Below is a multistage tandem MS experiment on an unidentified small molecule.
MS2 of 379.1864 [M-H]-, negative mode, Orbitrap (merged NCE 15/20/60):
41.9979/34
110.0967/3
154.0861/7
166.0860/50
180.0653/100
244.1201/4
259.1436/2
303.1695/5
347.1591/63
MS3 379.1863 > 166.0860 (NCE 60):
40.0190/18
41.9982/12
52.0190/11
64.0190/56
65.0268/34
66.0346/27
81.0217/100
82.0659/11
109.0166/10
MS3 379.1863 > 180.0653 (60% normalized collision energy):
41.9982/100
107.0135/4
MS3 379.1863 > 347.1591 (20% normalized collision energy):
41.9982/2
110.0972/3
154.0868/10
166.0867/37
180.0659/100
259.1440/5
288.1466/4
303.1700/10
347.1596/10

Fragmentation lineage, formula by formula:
C19H27N2O6- -(C10H17NO3)-> C9H10NO3-
C19H27N2O6- -(CH4O)-> C18H23N2O5-
Formula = C19H28N2O6
Smiles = O(C)c1cc(C(=O)NCCC(=O)NC(CC(C)C)C(=O)OC)ccc1OC
Name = methyl N-)(3,4-dimethoxyphenyl)carbonyl(-beta-alanylleucinate
